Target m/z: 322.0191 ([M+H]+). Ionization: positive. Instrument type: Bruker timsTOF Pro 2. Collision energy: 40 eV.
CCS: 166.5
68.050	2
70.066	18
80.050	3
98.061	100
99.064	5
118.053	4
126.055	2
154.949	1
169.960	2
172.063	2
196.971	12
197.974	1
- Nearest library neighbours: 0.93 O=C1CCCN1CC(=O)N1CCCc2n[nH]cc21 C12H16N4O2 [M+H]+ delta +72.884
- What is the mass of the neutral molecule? 321.0113
- Neutral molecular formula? C13H12BrN3O2
- Exam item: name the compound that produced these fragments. 4-[3-(2-bromophenyl)-1,2,4-oxadiazol-5-yl]-1-methylpyrrolidin-2-one
- Connectivity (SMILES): n1oc(C2CC(=O)N(C)C2)nc1-c1ccccc1Br
